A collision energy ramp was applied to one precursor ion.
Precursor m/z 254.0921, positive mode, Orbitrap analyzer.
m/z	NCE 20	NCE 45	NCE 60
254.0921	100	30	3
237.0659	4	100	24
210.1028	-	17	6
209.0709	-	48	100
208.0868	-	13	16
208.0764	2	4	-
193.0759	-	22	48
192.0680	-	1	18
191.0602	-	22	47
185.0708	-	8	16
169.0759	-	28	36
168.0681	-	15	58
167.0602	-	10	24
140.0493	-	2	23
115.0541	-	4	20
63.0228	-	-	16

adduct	[M+H]+
fragments	237.0659 C14H9N2O2+; 210.1028 C13H12N3+; 208.0868 C13H10N3+; 193.0759 C13H9N2+; 192.0680 C13H8N2+; 191.0602 C13H7N2+
formula	C14H11N3O2
smiles	c1ccc(-n2nc(C)c3cc(C(=O)O)cnc32)cc1
